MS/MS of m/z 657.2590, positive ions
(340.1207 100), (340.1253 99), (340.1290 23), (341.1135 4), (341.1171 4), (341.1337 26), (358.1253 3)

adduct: [2M+Na]+
neutral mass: 317.1340
formula: C17H17F2N3O
instrument: Bruker timsTOF Pro 2
collision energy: 20 eV
ccs: 249.9
